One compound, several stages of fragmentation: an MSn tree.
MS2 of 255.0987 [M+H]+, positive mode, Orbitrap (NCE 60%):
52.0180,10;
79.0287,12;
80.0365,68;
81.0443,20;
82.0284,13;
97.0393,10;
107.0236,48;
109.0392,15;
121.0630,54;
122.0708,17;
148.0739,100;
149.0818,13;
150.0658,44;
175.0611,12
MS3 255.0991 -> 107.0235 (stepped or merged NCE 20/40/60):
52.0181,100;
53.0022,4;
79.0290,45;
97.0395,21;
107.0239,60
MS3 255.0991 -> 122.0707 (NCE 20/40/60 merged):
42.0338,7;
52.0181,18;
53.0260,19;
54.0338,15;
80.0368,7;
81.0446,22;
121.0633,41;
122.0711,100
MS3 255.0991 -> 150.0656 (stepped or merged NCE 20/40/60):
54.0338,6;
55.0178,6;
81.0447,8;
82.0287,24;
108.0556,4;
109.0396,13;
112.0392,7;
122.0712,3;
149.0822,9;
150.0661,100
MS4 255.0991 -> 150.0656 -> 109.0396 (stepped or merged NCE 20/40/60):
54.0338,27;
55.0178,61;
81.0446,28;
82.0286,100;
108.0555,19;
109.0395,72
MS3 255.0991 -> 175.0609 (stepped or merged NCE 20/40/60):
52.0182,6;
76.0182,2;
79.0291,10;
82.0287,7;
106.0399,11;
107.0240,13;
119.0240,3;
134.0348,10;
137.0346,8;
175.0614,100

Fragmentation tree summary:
C12H11N6O+ -(C7H8N4)-> C5H3N2O+
C12H11N6O+ -(C4H4N2)-> C8H7N4O+
What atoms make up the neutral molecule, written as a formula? C12H10N6O. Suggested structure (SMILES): Cc1nc2ccc(NC(=O)c3cncnc3)cn2n1. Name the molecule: N-{2-methyl-[1,2,4]triazolo[1,5-a]pyridin-6-yl}pyrimidine-5-carboxamide.
